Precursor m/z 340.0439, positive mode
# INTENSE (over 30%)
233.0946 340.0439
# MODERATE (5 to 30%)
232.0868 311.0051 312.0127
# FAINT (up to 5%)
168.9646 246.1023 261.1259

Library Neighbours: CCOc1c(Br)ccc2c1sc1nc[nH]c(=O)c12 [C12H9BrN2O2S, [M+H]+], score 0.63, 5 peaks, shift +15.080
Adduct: [M+H]+
Formula: C17H14BrN3
Fragments: 312.0127 C15H11BrN3+, 311.0051 C15H10BrN3+, 261.1259 C17H15N3+, 246.1023 C16H12N3+, 233.0946 C15H11N3+, 232.0868 C15H10N3+
Rdbe: 12
Name: 2-(4-bromophenyl)-9-ethyl-9H-imidazo[1,2-a]benzimidazole
Smiles: CCn1c2ccccc2n2cc(-c3ccc(Br)cc3)nc12
Instrument: Orbitrap ID-X
Collision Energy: stepped or merged NCE 20/60
